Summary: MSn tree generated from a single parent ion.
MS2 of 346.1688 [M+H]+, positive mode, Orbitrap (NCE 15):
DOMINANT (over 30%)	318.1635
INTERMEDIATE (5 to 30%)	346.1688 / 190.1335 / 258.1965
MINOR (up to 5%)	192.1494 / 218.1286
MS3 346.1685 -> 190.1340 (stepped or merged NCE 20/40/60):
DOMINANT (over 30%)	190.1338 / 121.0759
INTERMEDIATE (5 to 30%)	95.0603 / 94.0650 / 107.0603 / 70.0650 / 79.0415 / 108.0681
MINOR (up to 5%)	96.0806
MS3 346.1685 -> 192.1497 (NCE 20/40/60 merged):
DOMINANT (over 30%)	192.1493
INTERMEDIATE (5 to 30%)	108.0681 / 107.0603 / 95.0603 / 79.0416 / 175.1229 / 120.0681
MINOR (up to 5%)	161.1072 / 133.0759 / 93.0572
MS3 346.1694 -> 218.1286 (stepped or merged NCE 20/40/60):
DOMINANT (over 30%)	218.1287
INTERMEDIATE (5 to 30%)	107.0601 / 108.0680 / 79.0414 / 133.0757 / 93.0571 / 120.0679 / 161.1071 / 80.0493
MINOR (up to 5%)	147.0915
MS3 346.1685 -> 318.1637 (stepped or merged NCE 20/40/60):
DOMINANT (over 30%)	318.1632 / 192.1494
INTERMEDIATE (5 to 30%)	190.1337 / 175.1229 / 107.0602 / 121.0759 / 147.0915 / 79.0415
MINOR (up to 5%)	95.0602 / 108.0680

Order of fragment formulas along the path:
C17H24N5OS+ -(C6H8N2OS)-> C11H16N3+
C17H24N5OS+ -(C6H6N2OS)-> C11H18N3+
C17H24N5OS+ -(C5H8N2S)-> C12H16N3O+
C17H24N5OS+ -(N2)-> C17H24N3OS+
{"formula": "C17H23N5OS", "smiles": "CCCc1nnsc1C(=O)NCC1CCN(c2ccncc2)CC1"}
